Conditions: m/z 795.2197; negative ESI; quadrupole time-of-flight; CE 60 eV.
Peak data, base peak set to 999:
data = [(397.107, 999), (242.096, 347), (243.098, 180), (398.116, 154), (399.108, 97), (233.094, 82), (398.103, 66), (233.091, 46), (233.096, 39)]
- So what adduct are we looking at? [2M-H]-
- What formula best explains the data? C20H19ClN4O3
- Please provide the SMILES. O=C(c1cccc(O)c1)N1CCN(Cc2nnc(-c3ccccc3Cl)o2)CC1
